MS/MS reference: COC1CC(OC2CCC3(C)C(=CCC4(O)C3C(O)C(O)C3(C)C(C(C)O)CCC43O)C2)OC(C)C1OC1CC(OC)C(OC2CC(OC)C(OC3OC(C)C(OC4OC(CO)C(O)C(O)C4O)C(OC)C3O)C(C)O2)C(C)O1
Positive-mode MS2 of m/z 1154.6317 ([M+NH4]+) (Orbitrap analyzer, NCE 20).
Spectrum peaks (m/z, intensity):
intense [over 30%]: 97.064 145.086 347.222 [C21H31O4+] 365.232 [C21H33O5+]
moderate [5 to 30%]: 95.049 113.059 273.133 329.211 [C21H29O3+]
